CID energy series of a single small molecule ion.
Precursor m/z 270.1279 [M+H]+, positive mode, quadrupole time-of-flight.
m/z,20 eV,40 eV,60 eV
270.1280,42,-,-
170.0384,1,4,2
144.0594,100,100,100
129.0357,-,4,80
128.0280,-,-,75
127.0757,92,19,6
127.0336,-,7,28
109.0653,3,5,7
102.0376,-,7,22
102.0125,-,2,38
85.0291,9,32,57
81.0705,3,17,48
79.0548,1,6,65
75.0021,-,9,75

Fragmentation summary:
144.0594 C5H10N3S+; 128.0280 C4H6N3S+; 127.0757 C7H11O2+; 127.0336 C5H7N2S+; 102.0125 C2H4N3S+; 85.0291 C4H5O2+; 81.0705 C6H9+; 79.0548 C6H7+
What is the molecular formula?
C12H19N3O2S
Any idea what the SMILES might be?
CC(C)c1nnc(NC(=O)CCC2CCCO2)s1
Library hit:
3-(oxolan-2-yl)-N-[5-(propan-2-yl)-1,3,4-thiadiazol-2-yl]propanamide
